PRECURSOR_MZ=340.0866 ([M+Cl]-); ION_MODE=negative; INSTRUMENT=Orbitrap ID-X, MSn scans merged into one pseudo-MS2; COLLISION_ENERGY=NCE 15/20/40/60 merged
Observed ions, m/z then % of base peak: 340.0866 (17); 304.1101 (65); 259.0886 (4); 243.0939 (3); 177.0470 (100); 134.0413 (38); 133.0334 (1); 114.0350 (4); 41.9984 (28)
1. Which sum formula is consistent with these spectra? C15H16FN3O3
2. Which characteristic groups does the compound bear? amide; alcohol; benzene ring; indole; piperidine; aryl fluoride
3. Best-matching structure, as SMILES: NC(=O)C1(O)CCN(C(=O)c2cc3c(F)cccc3[nH]2)CC1
